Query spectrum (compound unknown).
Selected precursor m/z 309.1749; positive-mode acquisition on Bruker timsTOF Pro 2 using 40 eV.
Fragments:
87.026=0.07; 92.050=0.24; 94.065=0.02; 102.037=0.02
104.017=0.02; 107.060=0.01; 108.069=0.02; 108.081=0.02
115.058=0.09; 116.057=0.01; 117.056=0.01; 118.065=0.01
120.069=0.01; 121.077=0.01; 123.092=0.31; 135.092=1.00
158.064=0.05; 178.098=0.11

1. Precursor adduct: [M+H]+
2. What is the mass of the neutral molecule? 308.1671
3. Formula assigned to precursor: C15H25N4OS+
4. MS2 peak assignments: 178.098 C9H12N3O+; 158.064 C7H12NOS+; 135.092 C8H11N2+; 123.092 C7H11N2+; 115.058 C6H11S+; 92.050 C6H6N+; 87.026 C4H7S+
5. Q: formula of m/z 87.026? C4H7S+
6. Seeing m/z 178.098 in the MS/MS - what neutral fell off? C6H13NS
7. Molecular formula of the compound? C15H24N4OS
8. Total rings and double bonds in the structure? 6
9. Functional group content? aniline nitrogen, urea, thioether, pyridine
10. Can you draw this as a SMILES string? CC1SCCN(C(=O)NCc2cccnc2N(C)C)C1C
